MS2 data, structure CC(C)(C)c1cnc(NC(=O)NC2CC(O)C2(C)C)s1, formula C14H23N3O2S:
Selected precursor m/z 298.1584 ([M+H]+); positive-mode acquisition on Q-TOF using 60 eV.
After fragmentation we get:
High (> 30 %) | 101.0172 [C3H5N2S+] / 127.0330 / 141.0487 [C6H9N2S+] / 142.0564 [C6H10N2S+] / 157.0800 [C7H13N2S+]
Mid (5–30 %) | 74.0058 / 143.0537 / 144.0527
Low (≤ 5 %) | 79.0543 [C6H7+] / 126.9968 [C4H3N2OS+] / 168.0355 [C7H8N2OS+] / 183.0593 [C8H11N2OS+]
CCS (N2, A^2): 177.9
